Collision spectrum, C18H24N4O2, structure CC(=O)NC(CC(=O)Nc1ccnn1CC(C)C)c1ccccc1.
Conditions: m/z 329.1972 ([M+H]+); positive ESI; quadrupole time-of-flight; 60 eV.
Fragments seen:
106.066 -> I=100 = C7H8N+ | 103.054 -> I=90 = C8H7+ | 110.035 -> I=42 = C4H4N3O+ | 84.056 -> I=41 = C3H6N3+ | 131.050 -> I=36 = C9H7O+ | 79.054 -> I=26 = C6H7+ |
77.039 -> I=24 = C6H5+ | 172.088 -> I=12 = C10H10N3+
CCS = 182.2
